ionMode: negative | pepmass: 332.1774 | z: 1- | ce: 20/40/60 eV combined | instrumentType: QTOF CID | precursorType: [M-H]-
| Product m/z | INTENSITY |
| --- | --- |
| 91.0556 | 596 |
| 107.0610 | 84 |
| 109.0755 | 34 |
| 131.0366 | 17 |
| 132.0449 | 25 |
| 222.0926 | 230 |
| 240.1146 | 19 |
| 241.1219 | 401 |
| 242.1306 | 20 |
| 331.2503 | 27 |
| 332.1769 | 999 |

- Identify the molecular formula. C21H23N3O
- Structure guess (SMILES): N#CC1CCN(C(=O)NC(Cc2ccccc2)c2ccccc2)CC1
